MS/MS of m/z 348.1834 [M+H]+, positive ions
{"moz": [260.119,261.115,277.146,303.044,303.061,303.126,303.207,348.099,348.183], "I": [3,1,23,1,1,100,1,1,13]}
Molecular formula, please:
C17H22FN5O2
Peak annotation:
303.126 C15H16FN4O2+, 277.146 C14H18FN4O+
Best-matching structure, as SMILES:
C1CC(Cc2n[nH]c(=O)n2-c2ccccc2F)CCN1C(=O)NCC
Instrument:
Orbitrap ID-X
Which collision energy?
20% (normalized)
